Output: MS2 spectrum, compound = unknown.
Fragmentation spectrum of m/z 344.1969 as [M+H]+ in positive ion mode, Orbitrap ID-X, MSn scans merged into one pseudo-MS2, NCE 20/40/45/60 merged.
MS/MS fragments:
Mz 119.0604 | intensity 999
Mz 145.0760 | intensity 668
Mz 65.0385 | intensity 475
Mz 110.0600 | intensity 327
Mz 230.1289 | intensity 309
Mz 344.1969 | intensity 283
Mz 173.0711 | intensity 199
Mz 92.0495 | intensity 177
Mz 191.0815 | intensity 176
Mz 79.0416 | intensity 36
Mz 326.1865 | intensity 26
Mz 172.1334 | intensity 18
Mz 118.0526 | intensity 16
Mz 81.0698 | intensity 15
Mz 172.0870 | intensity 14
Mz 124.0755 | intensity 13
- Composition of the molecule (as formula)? C19H25N3O3
- Name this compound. 1-{2-methyl-1,9-dioxa-4-azaspiro[5.5]undecan-4-yl}-2-{8-methylimidazo[1,2-a]pyridin-2-yl}ethan-1-one
- SMILES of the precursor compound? Cc1cccn2cc(CC(=O)N3CC(C)OC4(CCOCC4)C3)nc12
